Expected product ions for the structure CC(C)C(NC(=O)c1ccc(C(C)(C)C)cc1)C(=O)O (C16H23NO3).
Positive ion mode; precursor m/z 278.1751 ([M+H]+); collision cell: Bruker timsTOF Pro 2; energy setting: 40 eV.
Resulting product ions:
91.0545 8
105.0702 13
118.0777 11
131.0861 2
133.1016 10
146.0730 22
161.0967 100
